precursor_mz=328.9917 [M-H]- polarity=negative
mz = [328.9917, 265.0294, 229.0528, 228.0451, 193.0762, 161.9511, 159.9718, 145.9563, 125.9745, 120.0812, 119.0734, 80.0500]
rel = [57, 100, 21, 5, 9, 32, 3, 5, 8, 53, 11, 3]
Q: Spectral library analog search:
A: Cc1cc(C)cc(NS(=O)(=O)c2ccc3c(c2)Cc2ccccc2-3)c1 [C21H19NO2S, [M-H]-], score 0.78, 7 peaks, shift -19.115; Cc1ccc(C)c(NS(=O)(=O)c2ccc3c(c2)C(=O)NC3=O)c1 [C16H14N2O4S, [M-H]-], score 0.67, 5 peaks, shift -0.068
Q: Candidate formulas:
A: C11H8ClFN4O3S (0.0 ppm), C19H6O4S (+0.9 ppm), C13H12Cl2N2O2S (-2.1 ppm), C13H9Cl2F5 (-3.5 ppm), C8H15Cl2F2O5P (-3.8 ppm); 56 CHNOPSFCl formulas within 5 ppm
Q: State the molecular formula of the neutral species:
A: C13H12Cl2N2O2S
Q: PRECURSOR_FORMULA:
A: C13H11Cl2N2O2S-
Q: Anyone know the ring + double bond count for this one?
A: 8
Q: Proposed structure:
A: Cc1cc(C)cc(NS(=O)(=O)c2cnc(Cl)c(Cl)c2)c1
Q: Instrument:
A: Orbitrap ID-X
Q: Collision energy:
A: 45% (normalized)
